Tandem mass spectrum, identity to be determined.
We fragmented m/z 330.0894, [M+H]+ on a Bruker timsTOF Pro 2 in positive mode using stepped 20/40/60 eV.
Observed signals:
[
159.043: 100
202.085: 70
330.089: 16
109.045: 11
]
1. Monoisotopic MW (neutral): 329.0810
2. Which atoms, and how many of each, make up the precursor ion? C14H15F3N3OS+
3. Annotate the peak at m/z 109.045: C7H6F+
4. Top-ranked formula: C14H14F3N3OS
5. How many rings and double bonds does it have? 8
6. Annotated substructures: amide, tertiary amine, benzene ring, thiazole, trifluoromethyl
7. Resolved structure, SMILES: CN(CC(=O)Nc1nccs1)Cc1ccc(C(F)(F)F)cc1
8. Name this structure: 2-[methyl({[4-(trifluoromethyl)phenyl]methyl})amino]-N-(1,3-thiazol-2-yl)acetamide
